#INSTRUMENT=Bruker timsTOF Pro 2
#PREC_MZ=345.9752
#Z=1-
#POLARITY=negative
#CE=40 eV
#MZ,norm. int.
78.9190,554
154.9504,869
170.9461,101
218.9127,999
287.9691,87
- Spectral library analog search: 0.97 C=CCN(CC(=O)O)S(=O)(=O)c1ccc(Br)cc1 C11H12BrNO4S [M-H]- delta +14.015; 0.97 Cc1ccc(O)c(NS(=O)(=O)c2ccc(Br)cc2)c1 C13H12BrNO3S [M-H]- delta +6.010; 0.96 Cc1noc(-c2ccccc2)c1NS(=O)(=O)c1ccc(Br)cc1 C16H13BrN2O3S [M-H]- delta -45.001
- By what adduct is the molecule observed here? [M-H]-
- Empirical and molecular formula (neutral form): C12H14BrNO4S
- Precursor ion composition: C12H13BrNO4S-
- Hydrogen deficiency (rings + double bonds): 6
- Give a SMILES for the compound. O=C(O)CN(CC1CC1)S(=O)(=O)c1ccc(Br)cc1
- Compound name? 2-[N-(cyclopropylmethyl)-4-bromobenzenesulfonamido]acetic acid
